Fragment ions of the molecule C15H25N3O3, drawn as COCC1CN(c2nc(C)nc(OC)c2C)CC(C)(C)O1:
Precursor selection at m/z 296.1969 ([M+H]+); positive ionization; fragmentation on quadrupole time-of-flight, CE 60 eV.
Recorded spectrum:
strong (>30%): 81.0211 82.0289 107.0607 108.0684 136.0632 152.0823 166.0980 176.0836 178.0982 190.0976 192.1137 204.1133
